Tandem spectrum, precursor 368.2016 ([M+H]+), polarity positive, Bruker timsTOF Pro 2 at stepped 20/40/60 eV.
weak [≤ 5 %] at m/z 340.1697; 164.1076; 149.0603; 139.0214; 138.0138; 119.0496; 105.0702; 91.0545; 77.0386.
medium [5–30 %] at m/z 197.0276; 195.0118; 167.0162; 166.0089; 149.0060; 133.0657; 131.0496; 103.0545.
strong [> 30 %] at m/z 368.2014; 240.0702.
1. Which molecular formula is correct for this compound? C18H29N3O3S
2. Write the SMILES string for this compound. CCCN(C(=O)c1cc(C)c(C)c(S(=O)(=O)N(C)C)c1)C1CCNC1
